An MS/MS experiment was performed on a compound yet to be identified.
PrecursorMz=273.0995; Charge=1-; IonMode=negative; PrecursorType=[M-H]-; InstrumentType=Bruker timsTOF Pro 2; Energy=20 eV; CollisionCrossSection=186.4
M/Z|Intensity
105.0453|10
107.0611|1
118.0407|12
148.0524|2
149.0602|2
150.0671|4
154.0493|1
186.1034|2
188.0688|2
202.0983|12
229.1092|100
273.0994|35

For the [M-H]- case the neutral comes to 273.0995 + 1.0073 = 274.1068 Da.
Exam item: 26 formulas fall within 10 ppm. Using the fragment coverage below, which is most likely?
C13H14N4O3 +0.7 ppm, 98%
C9H19FO8 +1.4 ppm, 67%
C13H22O2S2 +2.4 ppm, 69%
C11H13F3N4O +9.6 ppm, 30%
Best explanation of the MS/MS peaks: C13H14N4O3 (+0.7 ppm, RDBE 9).
Annotated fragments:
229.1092 C12H13N4O-, loss of carbon dioxide (CO2)
202.0983 C11H12N3O-, loss of C2HNO2
118.0407 C6H4N3-, loss of C7H9NO3
Structural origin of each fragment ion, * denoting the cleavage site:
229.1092 *C1CCCCN1C(=O)c1cnc2cccnn12
118.0407 *c1cnc2cccnn12
Formula C13H14N4O3 - structure O=C(O)C1CCCCN1C(=O)c1cnc2cccnn12.
